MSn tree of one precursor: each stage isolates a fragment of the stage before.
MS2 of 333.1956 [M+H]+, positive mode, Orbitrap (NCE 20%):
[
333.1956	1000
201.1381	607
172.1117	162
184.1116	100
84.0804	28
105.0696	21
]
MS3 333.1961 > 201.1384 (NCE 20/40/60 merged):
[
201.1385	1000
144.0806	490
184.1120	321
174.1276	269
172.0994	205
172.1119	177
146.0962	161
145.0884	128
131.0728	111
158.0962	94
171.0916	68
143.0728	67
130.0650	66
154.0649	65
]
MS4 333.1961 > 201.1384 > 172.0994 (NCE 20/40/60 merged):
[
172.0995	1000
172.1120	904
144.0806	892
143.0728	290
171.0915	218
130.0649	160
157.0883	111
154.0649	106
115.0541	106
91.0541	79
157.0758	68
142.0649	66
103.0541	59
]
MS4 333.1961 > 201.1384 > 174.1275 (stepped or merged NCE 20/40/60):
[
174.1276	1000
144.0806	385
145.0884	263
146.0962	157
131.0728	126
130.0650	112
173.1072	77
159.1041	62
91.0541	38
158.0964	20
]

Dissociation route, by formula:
C22H25N2O+ -(C9H8O)-> C13H17N2+ -(C2H5)-> C11H12N2+
C22H25N2O+ -(C9H8O)-> C13H17N2+ -(CHN)-> C12H16N+
State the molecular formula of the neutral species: C22H24N2O. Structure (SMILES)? CCn1cc2c3c(cccc31)CN(C(=O)Cc1ccccc1C)CC2. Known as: 1-(1-ETHYL-1,3,4,6-TETRAHYDRO-5H-AZEPINO[5,4,3-CD]INDOL-5-YL)-2-(2-METHYLPHENYL)-1-ETHANONE.
